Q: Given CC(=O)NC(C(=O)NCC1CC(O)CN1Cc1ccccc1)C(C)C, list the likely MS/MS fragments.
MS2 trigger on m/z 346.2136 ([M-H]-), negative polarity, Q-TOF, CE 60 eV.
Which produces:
284.2017 : 4 / 181.1341 : 7 / 167.0816 : 4 / 156.0822 : 7 / 155.1180 : 43 / 153.1045 : 5 / 146.0576 : 4 / 141.1052 : 17 / 140.0713 : 5 / 130.0418 : 4
129.1056 : 4 / 123.0919 : 5 / 118.0648 : 4 / 116.0491 : 4 / 115.0868 : 100 / 103.0543 : 6 / 94.0290 : 3 / 91.0558 : 31 / 84.0465 : 6 / 80.0508 : 3
